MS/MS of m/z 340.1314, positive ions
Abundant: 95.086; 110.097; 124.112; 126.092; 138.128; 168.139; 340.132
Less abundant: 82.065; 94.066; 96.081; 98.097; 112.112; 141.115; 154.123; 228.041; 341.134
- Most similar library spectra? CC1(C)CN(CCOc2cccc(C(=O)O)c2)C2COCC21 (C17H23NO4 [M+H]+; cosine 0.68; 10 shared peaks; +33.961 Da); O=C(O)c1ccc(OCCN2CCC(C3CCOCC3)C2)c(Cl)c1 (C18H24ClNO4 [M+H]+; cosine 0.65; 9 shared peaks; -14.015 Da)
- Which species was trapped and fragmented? [M+H]+
- neutral_monoisotopic_mass: 339.1237
- Formula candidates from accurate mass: C17H22ClNO4 (+1.1 ppm), C18H18ClN5 (-2.8 ppm), C9H20F3N3O7 (-3.6 ppm), C15H19ClFN5O (-6.2 ppm), C8H18F5N7S (-6.9 ppm); 59 CHNOPSFCl formulas within 10 ppm
- From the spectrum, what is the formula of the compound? C17H22ClNO4
- Connectivity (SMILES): CC1(C)CN(CCOc2ccc(C(=O)O)cc2Cl)C2COCC21
- Substance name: rac-4-{2-[(3aR,6aS)-3,3-dimethyl-hexahydro-1H-furo[3,4-b]pyrrol-1-yl]ethoxy}-3-chlorobenzoic acid
- Instrument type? Bruker timsTOF Pro 2
- Energy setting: 40 eV
- Collision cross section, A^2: 178.2
